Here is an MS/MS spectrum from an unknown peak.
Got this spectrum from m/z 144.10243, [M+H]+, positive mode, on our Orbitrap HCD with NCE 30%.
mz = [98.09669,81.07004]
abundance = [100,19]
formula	C7H13NO2
smiles	NC1(C(=O)O)CCCCC1
